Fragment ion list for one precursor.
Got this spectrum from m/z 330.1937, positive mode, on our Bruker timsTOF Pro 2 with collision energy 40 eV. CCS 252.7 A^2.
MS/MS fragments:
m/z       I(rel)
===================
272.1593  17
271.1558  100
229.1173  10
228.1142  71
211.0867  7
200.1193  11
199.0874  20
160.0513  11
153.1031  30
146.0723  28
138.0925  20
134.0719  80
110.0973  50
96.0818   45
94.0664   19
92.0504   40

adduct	[M+H]+
fragments	271.1558 C15H19N4O+; 228.1142 C13H14N3O+; 153.1031 C8H13N2O+; 146.0723 C8H8N3+; 134.0719 C7H8N3+; 110.0973 C7H12N+; 96.0818 C6H10N+; 92.0504 C6H6N+
formula	C17H23N5O2
rdbe	9
smiles	CNC(=O)CN1CCC(Cc2nc(-c3cccc(C)n3)no2)CC1
